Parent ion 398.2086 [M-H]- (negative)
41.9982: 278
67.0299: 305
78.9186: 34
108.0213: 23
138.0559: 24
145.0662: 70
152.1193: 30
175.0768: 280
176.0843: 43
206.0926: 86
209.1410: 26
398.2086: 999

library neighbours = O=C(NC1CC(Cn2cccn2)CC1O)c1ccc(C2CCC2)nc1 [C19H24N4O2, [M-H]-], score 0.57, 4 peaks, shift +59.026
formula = C22H29N3O4
smiles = C1(NC(=O)C2(c3ccc(OC)cc3)CCOCC2)CC(Cn2ccnc2)CC1O
instrument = Orbitrap ID-X
collision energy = merged NCE 20/45/60
